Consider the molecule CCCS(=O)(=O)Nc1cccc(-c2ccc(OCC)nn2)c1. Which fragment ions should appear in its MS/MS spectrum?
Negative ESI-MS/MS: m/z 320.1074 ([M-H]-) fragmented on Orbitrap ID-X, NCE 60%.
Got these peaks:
strong (>30%): 185.0585 [C10H7N3O-] 186.0663 [C10H8N3O-] 213.0898 [C12H11N3O-]
medium (5-30%): 158.0477 184.0507 [C10H6N3O-] 212.0819 [C12H10N3O-] 214.0977 [C12H12N3O-] 222.0584
